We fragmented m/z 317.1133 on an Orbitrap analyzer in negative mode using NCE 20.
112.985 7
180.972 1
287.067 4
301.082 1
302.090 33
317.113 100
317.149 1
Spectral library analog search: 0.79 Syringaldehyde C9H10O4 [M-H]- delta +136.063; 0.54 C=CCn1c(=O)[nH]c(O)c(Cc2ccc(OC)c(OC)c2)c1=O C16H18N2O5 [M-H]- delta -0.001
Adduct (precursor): [M-H]-
What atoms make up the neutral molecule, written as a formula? C16H18N2O5
Detected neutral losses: CH3 (a methyl radical) to 302.090
Functional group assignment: amide, methoxy, benzene ring, pyridine
Can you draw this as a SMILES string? COc1ccc(NC(=O)c2cc(OC)c(OC)c(OC)c2)cn1
